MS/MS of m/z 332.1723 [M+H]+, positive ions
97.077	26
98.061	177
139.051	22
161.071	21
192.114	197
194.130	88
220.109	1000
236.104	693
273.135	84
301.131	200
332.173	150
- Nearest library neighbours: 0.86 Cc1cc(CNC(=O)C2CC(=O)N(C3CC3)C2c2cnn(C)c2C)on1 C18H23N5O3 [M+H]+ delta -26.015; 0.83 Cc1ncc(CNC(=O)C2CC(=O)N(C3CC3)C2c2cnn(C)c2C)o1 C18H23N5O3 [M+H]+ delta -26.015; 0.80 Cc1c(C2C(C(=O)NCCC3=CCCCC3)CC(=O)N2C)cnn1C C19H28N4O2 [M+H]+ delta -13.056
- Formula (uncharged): C16H21N5O3
- Which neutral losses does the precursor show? CH5N (methylamine) to 301.131
- Structure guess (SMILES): o1nc(C)cc1CNC(=O)C1CC(=O)N(C)C1c1cnn(C)c1C
- Instrument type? Bruker timsTOF Pro 2
- CE: 20 eV
- Collision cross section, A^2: 173.3
